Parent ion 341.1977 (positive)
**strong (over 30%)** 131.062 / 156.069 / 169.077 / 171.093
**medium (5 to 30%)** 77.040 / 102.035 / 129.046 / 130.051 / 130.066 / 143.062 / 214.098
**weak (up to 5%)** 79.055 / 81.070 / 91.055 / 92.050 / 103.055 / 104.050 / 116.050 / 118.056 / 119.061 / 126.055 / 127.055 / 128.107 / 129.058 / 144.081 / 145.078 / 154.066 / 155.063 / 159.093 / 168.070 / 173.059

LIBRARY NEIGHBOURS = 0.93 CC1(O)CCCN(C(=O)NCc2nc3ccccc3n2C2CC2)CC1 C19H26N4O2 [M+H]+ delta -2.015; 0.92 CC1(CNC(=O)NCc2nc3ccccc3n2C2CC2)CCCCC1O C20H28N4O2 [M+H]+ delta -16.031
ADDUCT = [M+H]+
CANDIDATE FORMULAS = C19H24N4O2 (+1.5 ppm), C16H28ClF3N2 (+3.3 ppm), C15H30ClFN2O3 (-7.3 ppm), C12H29N4O5P (+8.4 ppm); 39 CHNOPSFCl formulas within 10 ppm
FORMULA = C19H24N4O2
FRAGMENTS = 171.093 C11H11N2+, 169.077 C11H9N2+, 156.069 C10H8N2+
DIAGNOSTIC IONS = 77.040 = phenyl
SMILES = O=C(NCc1nc2ccccc2n1C1CC1)N1CCC2(CCOC2)C1
INSTRUMENT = Bruker timsTOF Pro 2
COLLISION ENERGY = 60 eV
CCS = 188.3
